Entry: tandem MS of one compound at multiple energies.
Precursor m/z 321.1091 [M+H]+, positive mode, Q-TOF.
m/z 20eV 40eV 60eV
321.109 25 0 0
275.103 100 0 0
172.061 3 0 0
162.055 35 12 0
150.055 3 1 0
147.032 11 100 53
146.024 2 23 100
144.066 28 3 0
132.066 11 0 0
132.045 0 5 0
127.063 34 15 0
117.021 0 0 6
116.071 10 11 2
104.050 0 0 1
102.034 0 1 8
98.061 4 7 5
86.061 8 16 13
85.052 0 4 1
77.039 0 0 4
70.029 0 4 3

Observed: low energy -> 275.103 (C14H15N2O4+) base peak; high energy -> 146.024 (C8H4NO2+) base peak.
fragments: 275.103 C14H15N2O4+, 162.055 C9H8NO2+, 147.032 C8H5NO2+, 146.024 C8H4NO2+, 144.066 C6H10NO3+, 132.066 C5H10NO3+, 127.063 C6H9NO2+, 116.071 C5H10NO2+
formula: C15H16N2O6
smiles: COc1cc(C#N)ccc1OCC(=O)N1CCOCC1C(=O)O
